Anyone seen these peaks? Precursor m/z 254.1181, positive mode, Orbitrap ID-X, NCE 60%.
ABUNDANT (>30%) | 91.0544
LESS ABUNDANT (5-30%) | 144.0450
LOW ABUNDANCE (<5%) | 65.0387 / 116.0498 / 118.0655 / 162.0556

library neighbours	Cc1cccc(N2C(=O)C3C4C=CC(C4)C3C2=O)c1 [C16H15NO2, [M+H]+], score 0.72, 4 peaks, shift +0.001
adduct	[M+H]+
formula	C16H15NO2
diagnostic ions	91.0544 = benzyl/tropylium
groups	carboxylic acid, tertiary amine, benzene ring
name	2-Benzylisoindoline-4-carboxylic acid
smiles	O=C(O)c1cccc2c1CN(Cc1ccccc1)C2
